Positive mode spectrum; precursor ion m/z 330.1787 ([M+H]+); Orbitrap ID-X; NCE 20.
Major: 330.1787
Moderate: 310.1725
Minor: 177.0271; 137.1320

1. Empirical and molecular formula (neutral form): C16H22F3N3O
2. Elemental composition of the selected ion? C16H23F3N3O+
3. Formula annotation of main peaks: 310.1725 C16H22F2N3O+
4. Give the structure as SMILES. Cn1ncc(C(=O)N2CC3(C)CC2CC(C)(C)C3)c1C(F)(F)F
